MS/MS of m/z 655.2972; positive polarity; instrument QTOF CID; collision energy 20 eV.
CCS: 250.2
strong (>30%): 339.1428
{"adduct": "[2M+Na]+", "formula": "C16H20N4O3", "fragments": "339.1428 C16H20N4NaO3+"}
